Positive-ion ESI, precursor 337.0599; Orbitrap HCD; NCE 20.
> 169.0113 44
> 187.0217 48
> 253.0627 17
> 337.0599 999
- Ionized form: [M+H]+
- Mass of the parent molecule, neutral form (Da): 336.0526
- Formulas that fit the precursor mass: C16H9ClN6O (0.0 ppm), C15H9N6O2P (+0.5 ppm), C9H16F3N2O4PS (+1.7 ppm), C14H13N2O6P (+4.5 ppm); 58 CHNOPSFCl formulas within 5 ppm
- Which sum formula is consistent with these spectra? C16H9ClN6O
